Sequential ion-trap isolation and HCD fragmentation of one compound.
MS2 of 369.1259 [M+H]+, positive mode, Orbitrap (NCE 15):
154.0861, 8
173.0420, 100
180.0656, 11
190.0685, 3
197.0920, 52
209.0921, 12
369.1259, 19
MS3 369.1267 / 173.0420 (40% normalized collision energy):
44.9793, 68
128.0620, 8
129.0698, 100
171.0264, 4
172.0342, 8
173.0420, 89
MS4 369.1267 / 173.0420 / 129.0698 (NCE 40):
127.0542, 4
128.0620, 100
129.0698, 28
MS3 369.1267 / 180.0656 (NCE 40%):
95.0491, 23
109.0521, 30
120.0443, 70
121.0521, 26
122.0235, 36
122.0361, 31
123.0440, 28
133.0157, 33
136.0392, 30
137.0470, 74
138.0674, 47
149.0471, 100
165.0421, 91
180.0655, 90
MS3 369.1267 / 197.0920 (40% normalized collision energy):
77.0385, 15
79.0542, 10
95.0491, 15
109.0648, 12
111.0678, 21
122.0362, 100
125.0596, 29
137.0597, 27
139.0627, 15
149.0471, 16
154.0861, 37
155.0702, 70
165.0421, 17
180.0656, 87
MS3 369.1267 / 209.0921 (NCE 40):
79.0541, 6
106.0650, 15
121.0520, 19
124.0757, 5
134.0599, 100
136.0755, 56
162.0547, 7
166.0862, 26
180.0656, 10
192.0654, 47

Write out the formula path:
C20H21N2O3S+, minus C9H12N2O3 gives C11H9S+, minus CS gives C10H9+
C20H21N2O3S+, minus C11H11NS gives C9H10NO3+
C20H21N2O3S+, minus C11H8S gives C9H13N2O3+
C20H21N2O3S+, minus C10H8S gives C10H13N2O3+
formula	C20H20N2O3S
smiles	COc1cc(NC(=O)NCc2ccccc2-c2ccsc2)cc(OC)c1
